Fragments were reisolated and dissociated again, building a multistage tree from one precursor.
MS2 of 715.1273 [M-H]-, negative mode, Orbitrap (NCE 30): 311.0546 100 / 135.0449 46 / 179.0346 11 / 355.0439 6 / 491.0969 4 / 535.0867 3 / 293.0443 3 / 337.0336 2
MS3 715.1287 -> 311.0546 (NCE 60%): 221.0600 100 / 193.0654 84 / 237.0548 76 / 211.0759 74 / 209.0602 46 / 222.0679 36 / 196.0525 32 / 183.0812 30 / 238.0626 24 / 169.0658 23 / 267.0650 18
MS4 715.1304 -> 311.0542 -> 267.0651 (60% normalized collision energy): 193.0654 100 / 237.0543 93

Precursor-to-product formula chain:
C36H27O16- -(C19H16O10)-> C17H11O6- -(CO2)-> C16H11O4-
1. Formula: C36H28O16
2. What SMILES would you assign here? O=C(C=Cc1cc(O)c2oc(-c3ccc(O)c(O)c3)c(C(=O)OC(Cc3ccc(O)c(O)c3)C(=O)O)c2c1)OC(Cc1ccc(O)c(O)c1)C(=O)O
3. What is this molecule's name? Schizotenuin A
4. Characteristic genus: Lycopus
